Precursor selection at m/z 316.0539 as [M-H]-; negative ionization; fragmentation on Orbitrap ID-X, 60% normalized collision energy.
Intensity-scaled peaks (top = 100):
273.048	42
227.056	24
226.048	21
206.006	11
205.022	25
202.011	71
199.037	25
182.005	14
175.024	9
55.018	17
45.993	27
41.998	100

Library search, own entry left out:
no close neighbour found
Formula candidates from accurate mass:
C13H11F4N3S (+0.6 ppm), C19H12NO2P (+1.9 ppm), C12H10F3N3O4 (-3.7 ppm), C10H9F6N3O2 (+4.0 ppm); 35 CHNOPSFCl formulas within 5 ppm
Give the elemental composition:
C12H10F3N3O4
Assign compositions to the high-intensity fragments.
273.048 C11H8F3N2O3-; 227.056 C11H8F3NO-; 226.048 C11H7F3NO-; 45.993 NO2-; 41.998 CNO-
What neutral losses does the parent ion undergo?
CHNO (isocyanic acid) to 273.048
Name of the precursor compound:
nilutamide
Give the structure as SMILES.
CC1(C)NC(=O)N(c2ccc([N+](=O)[O-])c(C(F)(F)F)c2)C1=O
